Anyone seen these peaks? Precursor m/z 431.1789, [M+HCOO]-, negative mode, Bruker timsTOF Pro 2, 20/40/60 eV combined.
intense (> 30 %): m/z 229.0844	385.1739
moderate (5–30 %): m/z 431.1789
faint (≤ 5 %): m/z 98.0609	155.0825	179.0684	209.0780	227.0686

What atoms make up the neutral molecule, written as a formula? C19H25F3N2O3. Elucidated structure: O=C(NCC1(c2cccc(C(F)(F)F)c2)CCOCC1)N1CCCC(O)C1.
